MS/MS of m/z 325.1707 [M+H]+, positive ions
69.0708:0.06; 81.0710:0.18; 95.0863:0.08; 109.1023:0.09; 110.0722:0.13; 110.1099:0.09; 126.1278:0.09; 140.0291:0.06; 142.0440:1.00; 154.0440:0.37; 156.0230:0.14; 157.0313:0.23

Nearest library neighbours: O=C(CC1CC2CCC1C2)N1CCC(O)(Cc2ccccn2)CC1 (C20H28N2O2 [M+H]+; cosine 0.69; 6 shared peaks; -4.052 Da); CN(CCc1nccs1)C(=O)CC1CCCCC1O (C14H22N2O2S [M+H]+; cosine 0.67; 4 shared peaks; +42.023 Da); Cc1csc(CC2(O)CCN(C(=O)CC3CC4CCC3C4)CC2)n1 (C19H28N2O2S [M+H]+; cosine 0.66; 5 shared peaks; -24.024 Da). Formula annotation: C15H24N4O2S. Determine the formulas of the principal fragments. 157.0313 C7H9O2S+, 156.0230 C5H6N3OS+, 154.0440 C6H8N3S+, 142.0440 C5H8N3S+, 126.1278 C8H16N+, 110.1099 C8H14+, 110.0722 C5H8N3+, 81.0710 C6H9+. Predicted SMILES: CC1CCCC(NC(=O)C[S+]([O-])c2n[nH]c(C3CC3)n2)C1C. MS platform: Bruker timsTOF Pro 2. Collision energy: 40 eV. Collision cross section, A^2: 183.4.
